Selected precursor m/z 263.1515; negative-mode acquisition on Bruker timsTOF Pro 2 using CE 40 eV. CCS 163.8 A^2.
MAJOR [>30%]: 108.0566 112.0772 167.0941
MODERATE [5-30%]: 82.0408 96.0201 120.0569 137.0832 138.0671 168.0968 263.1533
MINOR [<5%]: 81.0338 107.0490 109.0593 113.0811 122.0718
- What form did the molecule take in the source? [M-H]-
- Mass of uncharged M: 264.1586
- Determine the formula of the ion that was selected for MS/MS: C13H19N4O2-
- Propose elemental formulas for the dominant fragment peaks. 167.0941 C7H11N4O-, 112.0772 C6H10NO-, 108.0566 C5H6N3-
- What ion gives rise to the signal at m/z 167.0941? C7H11N4O-
- Neutral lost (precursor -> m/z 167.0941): C6H8O
- Neutral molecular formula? C13H20N4O2
- IHD? 6
- Groups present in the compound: amide
- Proposed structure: O=C(NCC1CCOC1c1ncn[nH]1)C1CCCC1
- Common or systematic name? rac-N-{[(2R,3R)-2-(1H-1,2,4-triazol-5-yl)oxolan-3-yl]methyl}cyclopentanecarboxamide
